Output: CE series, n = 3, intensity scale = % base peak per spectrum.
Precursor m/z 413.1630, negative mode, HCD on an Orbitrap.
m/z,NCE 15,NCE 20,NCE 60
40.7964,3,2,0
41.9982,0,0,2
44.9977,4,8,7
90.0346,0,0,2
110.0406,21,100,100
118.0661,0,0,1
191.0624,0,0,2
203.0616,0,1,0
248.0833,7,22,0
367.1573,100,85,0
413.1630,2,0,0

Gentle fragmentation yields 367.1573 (C20H20FN4O2-) as the main ion, while stronger fragmentation makes 110.0406 (C6H5FN-) the main ion.
{"adduct": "[M+HCOO]-", "fragments": "367.1573 C20H20FN4O2-, 110.0406 C6H5FN-", "formula": "C20H21FN4O2", "smiles": "O=C(Nc1ccc(F)cc1)NC1CCN(C(=O)N2CCc3ccccc32)C1"}
